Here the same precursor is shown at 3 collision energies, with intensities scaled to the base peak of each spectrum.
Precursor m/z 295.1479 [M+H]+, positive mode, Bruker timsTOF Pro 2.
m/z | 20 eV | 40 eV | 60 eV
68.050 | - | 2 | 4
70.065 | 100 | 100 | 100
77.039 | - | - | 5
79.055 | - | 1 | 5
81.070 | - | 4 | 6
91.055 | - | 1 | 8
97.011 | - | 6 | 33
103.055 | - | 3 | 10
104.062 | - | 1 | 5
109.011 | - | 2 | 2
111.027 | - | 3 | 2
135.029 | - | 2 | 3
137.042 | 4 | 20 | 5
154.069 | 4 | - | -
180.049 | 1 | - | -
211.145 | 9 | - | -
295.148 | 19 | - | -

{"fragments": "137.042 C8H9S+, 97.011 C5H5S+, 70.065 C4H8N+", "formula": "C15H22N2O2S", "smiles": "O=C(NC1CCC(O)CC1)N1CCCC1c1cccs1"}
